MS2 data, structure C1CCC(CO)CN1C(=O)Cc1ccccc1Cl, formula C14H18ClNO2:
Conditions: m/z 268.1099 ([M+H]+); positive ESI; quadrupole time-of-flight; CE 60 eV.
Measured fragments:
+++ [>30%]:
125.0157	89.0386
++ [5-30%]:
98.9999	90.0462
+ [<5%]:
98.0967	70.0651
